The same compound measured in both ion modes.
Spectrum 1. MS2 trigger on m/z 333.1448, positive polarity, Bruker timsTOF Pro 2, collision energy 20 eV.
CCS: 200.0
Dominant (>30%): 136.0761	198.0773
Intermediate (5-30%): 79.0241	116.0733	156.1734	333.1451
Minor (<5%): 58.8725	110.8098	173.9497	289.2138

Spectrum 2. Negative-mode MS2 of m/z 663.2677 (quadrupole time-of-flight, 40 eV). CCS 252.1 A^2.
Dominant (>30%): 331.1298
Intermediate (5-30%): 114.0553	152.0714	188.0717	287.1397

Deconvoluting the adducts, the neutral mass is 332.1375 from 333.1448 as [M+H]+; 332.1375 from 663.2677 as [2M-H]-.
1. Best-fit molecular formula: C17H20N2O5
2. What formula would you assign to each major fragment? from the [2M-H]- precursor, 331.1298 C17H19N2O5-; 287.1397 C16H19N2O3-; 188.0717 C11H10NO2-; 152.0714 C8H10NO2-; 114.0553 C5H8NO2-
3. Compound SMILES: N1(C(=O)C2CC(=O)N(c3ccc(OC)cc3)C2)CCCC1C(=O)O
